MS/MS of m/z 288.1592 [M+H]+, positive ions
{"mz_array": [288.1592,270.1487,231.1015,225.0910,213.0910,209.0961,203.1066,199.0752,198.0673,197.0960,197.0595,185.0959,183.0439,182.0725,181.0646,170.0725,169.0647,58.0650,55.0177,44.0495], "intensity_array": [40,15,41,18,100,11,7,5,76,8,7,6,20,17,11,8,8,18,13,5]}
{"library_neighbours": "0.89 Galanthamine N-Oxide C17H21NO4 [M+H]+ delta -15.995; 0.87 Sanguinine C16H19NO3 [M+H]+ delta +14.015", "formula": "C17H21NO3", "rdbe": "8", "np_class": "Alkaloids / Tyrosine alkaloids / Amarylidaceae alkaloids", "groups": "alcohol, methoxy, tertiary amine, benzene ring", "name": "galanthamine", "smiles": "c12c(OC)ccc3c1C1(C=CC(O)CC1O2)CCN(C)C3", "main_family": "Amaryllidaceae", "instrument": "Orbitrap ID-X", "collision_energy": "merged NCE 20/30/60"}
